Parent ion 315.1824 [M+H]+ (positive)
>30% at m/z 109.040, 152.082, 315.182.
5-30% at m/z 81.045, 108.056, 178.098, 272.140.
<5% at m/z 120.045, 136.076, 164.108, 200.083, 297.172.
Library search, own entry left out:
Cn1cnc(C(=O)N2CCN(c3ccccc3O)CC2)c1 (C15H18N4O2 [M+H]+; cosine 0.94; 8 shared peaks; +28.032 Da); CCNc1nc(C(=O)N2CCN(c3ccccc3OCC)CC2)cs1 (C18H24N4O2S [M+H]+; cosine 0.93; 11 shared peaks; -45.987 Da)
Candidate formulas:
C11H28Cl2N6 (-0.4 ppm), C17H22N4O2 (+2.7 ppm), C12H22F4N4O (+6.8 ppm); 27 CHNOPSFCl formulas within 10 ppm
Molecular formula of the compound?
C17H22N4O2
Detected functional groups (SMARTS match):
amide; aniline nitrogen; benzene ring; piperazine; imidazole
SMILES:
c1nc(C(=O)N2CCN(c3ccccc3OCC)CC2)cn1C
Compound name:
1-(2-ethoxyphenyl)-4-(1-methyl-1H-imidazole-4-carbonyl)piperazine
Instrument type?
Bruker timsTOF Pro 2
Collision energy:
stepped 20/40/60 eV
CCS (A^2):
177.5
